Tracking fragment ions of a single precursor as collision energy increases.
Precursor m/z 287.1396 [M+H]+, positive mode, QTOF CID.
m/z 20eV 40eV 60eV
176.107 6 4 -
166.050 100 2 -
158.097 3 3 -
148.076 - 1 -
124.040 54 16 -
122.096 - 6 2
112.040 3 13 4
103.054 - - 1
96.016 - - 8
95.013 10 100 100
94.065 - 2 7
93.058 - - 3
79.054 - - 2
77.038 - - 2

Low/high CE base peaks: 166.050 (C8H8NO3+) / 95.013 (C5H3O2+).
- Product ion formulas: 166.050 C8H8NO3+; 124.040 C6H6NO2+; 112.040 C5H6NO2+; 95.013 C5H3O2+
- Provide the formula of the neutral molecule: C16H18N2O3
- Annotation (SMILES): CCc1cccc(NC(=O)CCNC(=O)c2ccco2)c1
